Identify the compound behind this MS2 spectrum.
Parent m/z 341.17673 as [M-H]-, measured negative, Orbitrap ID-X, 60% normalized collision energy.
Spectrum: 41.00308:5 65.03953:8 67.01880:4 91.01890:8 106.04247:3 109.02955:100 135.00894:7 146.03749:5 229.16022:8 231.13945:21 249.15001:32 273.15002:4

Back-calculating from [M-H]-, 341.17673 + 1.0073 yields a neutral mass of 342.1840 Da.
Candidates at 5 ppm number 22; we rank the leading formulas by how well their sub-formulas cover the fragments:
C21H26O4 +2.6 ppm, 100%
C18H27FO5 -0.7 ppm, 98%
C14H26N6O2S +0.6 ppm, 65%
C11H24F2N6O4 +3.8 ppm, 44%
The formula C21H26O4 best accounts for the observed fragments, at +2.6 ppm and RDBE 9.
My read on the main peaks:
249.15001 C15H21O3-, loss of C6H4O
231.13945 C15H19O2-, loss of C6H6O2
146.03749 C9H6O2-, loss of C12H19O2
135.00894 C7H3O3-, loss of C14H22O
109.02955 C6H5O2-, loss of C15H20O2
91.01890 C6H3O-, loss of C15H22O3
67.01880 C4H3O-, loss of C17H22O3
65.03953 C5H5-, loss of C16H20O4
41.00308 C2HO-, loss of C19H24O3
Fragment-to-structure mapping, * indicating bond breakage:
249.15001 *CCCCCCCCC(=O)c1c(O)cccc1O
231.13945 *C(=O)CCCCCCCCc1ccc(O)cc1
135.00894 *C(=O)c1c(O)cccc1O
109.02955 *c1c(O)cccc1O
npclassifier: Polyketides > Aromatic polyketides > Catechols with side chains
Which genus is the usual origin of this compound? Myristica
Hit: Malabaricone B, C21H26O4, O=C(CCCCCCCCc1ccc(O)cc1)c1c(O)cccc1O
